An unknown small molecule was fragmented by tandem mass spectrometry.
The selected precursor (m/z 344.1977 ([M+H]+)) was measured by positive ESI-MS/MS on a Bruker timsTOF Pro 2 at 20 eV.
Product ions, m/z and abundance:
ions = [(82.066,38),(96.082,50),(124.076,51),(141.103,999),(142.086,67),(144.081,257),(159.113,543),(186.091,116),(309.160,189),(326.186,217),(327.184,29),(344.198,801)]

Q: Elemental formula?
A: C19H25N3O3
Q: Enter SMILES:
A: Cc1cccc2c(CCC(=O)N3CCCC(O)(CC(N)=O)C3)c[nH]c12
